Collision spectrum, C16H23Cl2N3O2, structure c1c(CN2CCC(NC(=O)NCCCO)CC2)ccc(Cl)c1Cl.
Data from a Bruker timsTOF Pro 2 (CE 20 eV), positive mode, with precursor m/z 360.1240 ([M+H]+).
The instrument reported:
strong (>30%): 285.056 [C13H15Cl2N2O+] 360.124 [C16H24Cl2N3O2+]
medium (5-30%): 242.050 [C12H14Cl2N+] 259.077 [C12H17Cl2N2+]
weak (<5%): 158.977 [C7H5Cl2+]
